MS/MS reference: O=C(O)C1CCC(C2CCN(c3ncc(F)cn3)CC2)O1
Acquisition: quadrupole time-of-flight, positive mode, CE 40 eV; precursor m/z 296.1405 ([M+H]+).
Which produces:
(97.0202 3) (99.0360 4) (114.0468 2) (124.0311 5) (126.0469 100) (140.0625 21) (152.0623 14) (178.0779 3) (232.1251 2) (250.1359 5)
